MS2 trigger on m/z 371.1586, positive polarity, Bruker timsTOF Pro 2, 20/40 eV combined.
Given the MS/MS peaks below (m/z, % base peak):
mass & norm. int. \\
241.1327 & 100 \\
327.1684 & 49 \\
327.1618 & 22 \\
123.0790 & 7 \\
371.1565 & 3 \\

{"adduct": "[M+Na]+", "neutral_mass": "348.1685", "precursor_ion": "C18H24N2NaO5+", "fragments": "327.1684 C17H24N2NaO3+, 241.1327 C15H17N2O+", "neutral_losses": "CO2 (carbon dioxide) to 327.1684", "formula": "C18H24N2O5", "rdbe": "8", "groups": "carboxylic acid; amide; methoxy; benzene ring; piperidine", "name": "2-methoxy-2-methyl-3-[4-(2-methylbenzamido)piperidin-1-yl]-3-oxopropanoic acid", "smiles": "COC(C)(C(=O)O)C(=O)N1CCC(NC(=O)c2ccccc2C)CC1"}
